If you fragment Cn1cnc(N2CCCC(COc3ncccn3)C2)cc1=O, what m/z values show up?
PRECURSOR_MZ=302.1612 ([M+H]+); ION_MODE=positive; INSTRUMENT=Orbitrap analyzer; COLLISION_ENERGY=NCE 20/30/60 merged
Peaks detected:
(71.0601, 3.6) (98.0962, 3.0) (109.0394, 21.5) (123.0551, 3.1) (138.0661, 3.7) (151.0499, 3.4) (152.0817, 63.5) (165.1023, 5.6) (206.1288, 100.0) (302.1618, 18.0)
